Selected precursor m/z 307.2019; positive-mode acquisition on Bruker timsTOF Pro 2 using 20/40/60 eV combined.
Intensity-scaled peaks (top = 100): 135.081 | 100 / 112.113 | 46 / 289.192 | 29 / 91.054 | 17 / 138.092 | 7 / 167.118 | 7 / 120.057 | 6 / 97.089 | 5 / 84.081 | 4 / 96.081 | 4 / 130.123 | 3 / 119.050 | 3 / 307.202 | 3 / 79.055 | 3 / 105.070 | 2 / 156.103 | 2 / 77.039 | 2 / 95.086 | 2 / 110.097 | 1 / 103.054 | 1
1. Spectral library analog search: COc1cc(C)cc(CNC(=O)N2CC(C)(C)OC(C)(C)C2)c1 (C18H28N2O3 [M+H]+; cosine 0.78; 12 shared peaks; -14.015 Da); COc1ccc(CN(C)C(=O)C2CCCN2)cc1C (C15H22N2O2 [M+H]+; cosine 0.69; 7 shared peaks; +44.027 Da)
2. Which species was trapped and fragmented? [M+H]+
3. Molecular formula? C17H26N2O3
4. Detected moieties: alcohol, methoxy, urea, benzene ring, pyrrolidine
5. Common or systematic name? 2-(2-hydroxypropan-2-yl)-N-[(4-methoxy-3-methylphenyl)methyl]pyrrolidine-1-carboxamide
6. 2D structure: O=C(NCc1ccc(OC)c(C)c1)N1CCCC1C(C)(C)O
